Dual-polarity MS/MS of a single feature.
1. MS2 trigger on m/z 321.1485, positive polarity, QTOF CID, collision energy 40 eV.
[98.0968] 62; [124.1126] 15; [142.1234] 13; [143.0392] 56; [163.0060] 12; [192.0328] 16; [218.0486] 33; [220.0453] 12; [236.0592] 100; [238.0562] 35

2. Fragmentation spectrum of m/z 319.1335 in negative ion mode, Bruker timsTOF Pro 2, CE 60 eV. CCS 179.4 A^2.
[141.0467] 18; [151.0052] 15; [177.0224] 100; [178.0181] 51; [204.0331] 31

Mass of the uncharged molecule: 320.1412 from 321.1485 as [M+H]+, 320.1408 from 319.1335 as [M-H]-.
Top-ranked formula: C16H21ClN4O
For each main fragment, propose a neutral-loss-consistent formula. from the [M+H]+ precursor, 236.0592 C11H11ClN3O+; 218.0486 C11H9ClN3+; 192.0328 C9H7ClN3+; 124.1126 C8H14N+; 98.0968 C6H12N+
Structure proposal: OCC(CN1CCCCC1)Nc1cnc2cc(Cl)ccc2n1
Any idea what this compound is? 2-[(6-chloroquinoxalin-2-yl)amino]-3-(piperidin-1-yl)propan-1-ol
